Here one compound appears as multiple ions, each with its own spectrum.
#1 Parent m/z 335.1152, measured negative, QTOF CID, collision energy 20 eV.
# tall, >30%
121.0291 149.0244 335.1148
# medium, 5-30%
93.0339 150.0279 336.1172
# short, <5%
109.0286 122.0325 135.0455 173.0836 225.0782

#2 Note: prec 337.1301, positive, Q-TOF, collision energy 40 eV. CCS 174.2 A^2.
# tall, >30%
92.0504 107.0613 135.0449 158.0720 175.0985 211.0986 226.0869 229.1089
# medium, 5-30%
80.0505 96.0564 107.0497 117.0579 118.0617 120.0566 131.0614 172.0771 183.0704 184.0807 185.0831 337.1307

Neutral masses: 336.1225 from 335.1152 as [M-H]-, 336.1228 from 337.1301 as [M+H]+.
Formula	C18H16N4O3
Fragments	from the [M+H]+ precursor, 229.1089 C12H13N4O+, 175.0985 C9H11N4+, 158.0720 C9H8N3+, 135.0449 C8H7O2+, 92.0504 C6H6N+
Smiles	O=C(Nc1ccnn1Cc1ccccn1)C1COc2ccccc2O1
